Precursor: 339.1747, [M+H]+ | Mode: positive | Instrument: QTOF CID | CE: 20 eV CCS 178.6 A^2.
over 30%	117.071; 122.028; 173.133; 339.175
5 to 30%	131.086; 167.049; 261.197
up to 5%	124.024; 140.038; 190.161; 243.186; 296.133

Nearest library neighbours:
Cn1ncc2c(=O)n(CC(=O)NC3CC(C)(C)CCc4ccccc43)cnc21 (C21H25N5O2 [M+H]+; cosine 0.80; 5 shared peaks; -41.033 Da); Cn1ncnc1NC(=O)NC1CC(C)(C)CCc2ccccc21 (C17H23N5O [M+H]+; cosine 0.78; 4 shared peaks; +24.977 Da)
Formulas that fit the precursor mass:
C13H25F2N4O2P (-2.6 ppm), C17H26N2O3S (+3.0 ppm), C9H23ClN10O2 (-5.8 ppm), C16H25F3O4 (-9.1 ppm); 42 CHNOPSFCl formulas within 10 ppm
Empirical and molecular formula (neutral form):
C17H26N2O3S
Major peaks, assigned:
173.133 C13H17+, 167.049 C12H7O+, 131.086 C10H11+, 122.028 C3H8NO2S+, 117.071 C9H9+
Substructures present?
amide, sulfonamide, benzene ring
SMILES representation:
CC(C)C1CC(CNC(=O)CN(C)S(C)(=O)=O)c2ccccc21
